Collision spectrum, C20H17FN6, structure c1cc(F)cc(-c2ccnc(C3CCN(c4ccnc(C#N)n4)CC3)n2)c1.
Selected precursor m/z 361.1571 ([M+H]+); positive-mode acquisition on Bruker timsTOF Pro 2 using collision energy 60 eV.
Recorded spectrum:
dominant, 30-100% | 212.075 [C13H9FN2+]; 213.083 [C13H10FN2+]; 225.083 [C14H10FN2+]
intermediate, 5-30% | 121.046; 133.051 [C6H5N4+]; 211.068 [C13H8FN2+]; 239.099 [C15H12FN2+]; 241.114 [C15H14FN2+]
